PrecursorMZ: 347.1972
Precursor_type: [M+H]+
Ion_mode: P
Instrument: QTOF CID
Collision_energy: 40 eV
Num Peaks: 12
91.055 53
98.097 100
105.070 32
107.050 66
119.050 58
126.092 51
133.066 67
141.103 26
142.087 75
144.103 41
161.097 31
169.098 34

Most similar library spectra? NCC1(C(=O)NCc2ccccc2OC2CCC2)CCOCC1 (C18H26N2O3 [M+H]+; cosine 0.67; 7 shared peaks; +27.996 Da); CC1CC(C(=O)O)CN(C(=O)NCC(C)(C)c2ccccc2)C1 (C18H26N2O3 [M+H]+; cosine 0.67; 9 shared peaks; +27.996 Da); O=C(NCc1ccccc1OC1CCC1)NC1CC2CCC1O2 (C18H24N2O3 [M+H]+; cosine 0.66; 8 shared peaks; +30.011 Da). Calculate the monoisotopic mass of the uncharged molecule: 346.1893. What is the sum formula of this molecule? C19H26N2O4. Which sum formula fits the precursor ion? C19H27N2O4+. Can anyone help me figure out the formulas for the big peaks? 142.087 C7H12NO2+, 133.066 C9H9O+, 119.050 C8H7O+, 107.050 C7H7O+, 98.097 C6H12N+. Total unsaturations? 8. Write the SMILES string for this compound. CC1CC(C(=O)O)CN(C(=O)NCc2ccccc2OCC2CC2)C1.
